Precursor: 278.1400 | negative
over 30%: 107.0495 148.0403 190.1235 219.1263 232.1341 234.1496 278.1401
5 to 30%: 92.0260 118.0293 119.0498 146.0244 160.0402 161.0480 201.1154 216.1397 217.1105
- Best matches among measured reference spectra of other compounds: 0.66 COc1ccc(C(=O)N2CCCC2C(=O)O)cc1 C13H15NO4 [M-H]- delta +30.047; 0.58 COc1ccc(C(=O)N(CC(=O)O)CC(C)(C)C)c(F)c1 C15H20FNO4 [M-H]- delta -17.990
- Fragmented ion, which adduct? [M-H]-
- Determine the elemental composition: C15H21NO4
- formula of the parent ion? C15H20NO4-
- Identify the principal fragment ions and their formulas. 234.1496 C14H20NO2-; 232.1341 C14H18NO2-; 219.1263 C13H17NO2-; 216.1397 C14H18NO-; 190.1235 C12H16NO-; 148.0403 C8H6NO2-; 146.0244 C8H4NO2-; 107.0495 C7H7O-
- What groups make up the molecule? carboxylic acid; amide; methoxy; benzene ring
- Putative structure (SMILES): COc1ccc(C(=O)N(CC(=O)O)CC(C)(C)C)cc1
- Chemical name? 2-[N-(2,2-dimethylpropyl)-1-(4-methoxyphenyl)formamido]acetic acid
- Instrument: Bruker timsTOF Pro 2
- CE: 20/40/60 eV combined
- CCS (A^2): 172.7
